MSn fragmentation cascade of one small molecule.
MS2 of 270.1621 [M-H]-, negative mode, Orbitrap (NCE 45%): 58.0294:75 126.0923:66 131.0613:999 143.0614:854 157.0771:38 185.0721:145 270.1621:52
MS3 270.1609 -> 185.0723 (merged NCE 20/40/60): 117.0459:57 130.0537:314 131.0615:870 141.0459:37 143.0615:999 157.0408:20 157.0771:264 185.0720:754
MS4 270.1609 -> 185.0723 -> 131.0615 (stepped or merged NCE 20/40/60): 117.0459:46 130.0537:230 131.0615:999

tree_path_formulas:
C16H20N3O- -(C5H11N)-> C11H9N2O- -(C3H2O)-> C8H7N2-
formula	C16H21N3O
smiles	O=C(CCCc1nc2ccccc2[nH]1)NC1CCCC1
